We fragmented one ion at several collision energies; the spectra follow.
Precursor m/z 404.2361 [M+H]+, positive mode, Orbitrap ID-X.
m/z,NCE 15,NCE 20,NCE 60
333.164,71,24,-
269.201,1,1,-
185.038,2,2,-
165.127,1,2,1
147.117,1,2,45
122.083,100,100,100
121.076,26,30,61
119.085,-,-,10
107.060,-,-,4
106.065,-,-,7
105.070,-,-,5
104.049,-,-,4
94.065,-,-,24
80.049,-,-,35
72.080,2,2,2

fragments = 333.164 C18H25N2O2S+; 147.117 C11H15+; 122.083 C7H10N2+; 121.076 C7H9N2+; 94.065 C6H8N+; 80.049 C5H6N+
formula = C22H33N3O2S
smiles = Cc1c(C)c(C)c(S(=O)(=O)NCC(c2cccn2C)N2CCCC2)c(C)c1C
